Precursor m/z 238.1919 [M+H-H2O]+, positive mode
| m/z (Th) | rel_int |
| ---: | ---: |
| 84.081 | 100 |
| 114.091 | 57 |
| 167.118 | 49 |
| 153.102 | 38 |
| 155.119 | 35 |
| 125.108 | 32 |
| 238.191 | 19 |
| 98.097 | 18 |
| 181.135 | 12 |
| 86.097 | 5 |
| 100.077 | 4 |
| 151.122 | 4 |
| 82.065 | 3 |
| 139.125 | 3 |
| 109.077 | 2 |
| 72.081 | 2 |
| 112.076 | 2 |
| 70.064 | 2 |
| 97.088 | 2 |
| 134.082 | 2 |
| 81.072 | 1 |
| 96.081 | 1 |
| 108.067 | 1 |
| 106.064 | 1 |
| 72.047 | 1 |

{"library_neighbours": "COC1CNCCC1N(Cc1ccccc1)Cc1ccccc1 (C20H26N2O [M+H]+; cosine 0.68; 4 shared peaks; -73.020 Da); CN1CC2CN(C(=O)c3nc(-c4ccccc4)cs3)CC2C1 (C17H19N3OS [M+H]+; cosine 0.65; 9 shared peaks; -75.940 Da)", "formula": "C13H25N3O2", "fragments": "167.118 C9H15N2O+; 155.119 C8H15N2O+; 153.102 C8H13N2O+; 114.091 C6H12NO+; 84.081 C5H10N+", "diagnostic_ions": "100.077 = methylene-morpholinium; 84.081 = tetrahydropyridinium (piperidine type)", "smiles": "CCN1CCOC(C(=O)N2CCCCC2CN)C1", "instrument": "Bruker timsTOF Pro 2", "collision_energy": "40 eV", "ccs": "152.9"}
